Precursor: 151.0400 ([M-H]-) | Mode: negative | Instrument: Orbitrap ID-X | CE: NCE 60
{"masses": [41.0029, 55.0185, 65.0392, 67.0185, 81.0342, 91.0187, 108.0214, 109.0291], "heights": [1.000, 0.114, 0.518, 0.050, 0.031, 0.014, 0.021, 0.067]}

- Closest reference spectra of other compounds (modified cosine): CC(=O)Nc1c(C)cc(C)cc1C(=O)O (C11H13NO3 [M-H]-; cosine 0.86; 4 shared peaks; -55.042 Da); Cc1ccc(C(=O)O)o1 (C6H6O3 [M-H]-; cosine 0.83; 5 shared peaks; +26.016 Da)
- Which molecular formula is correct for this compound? C8H8O3
- Deduce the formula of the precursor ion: C8H7O3-
- What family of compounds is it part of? Carbonyl compounds
- Assigned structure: CC(=O)c1cc(O)cc(O)c1
- Which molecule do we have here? 3',5'-Dihydroxyacetophenone
